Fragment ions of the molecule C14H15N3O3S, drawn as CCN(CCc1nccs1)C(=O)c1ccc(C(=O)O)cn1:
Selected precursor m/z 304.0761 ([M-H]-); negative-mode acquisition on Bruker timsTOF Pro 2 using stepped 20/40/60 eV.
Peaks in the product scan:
304.077 | 0.16;
260.087 | 0.51;
149.073 | 1.00;
134.049 | 0.04;
121.041 | 0.11
